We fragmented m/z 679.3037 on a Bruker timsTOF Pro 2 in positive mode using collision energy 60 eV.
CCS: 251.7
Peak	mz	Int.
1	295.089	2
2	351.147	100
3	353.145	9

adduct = [2M+Na]+
formula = C14H24N4O3S
